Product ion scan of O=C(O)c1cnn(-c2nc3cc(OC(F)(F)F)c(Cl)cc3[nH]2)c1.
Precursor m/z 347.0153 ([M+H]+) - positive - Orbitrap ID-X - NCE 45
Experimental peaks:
m/z 241.0457,52; 264.0147,33; 268.0569,33 <C11H7F3N4O+>; 276.0150,100; 301.9943,39; 303.0261,70 <C11H7ClF3N4O+>; 312.0470,36 <C12H7F3N4O3+>; 347.0157,58 <C12H7ClF3N4O3+>
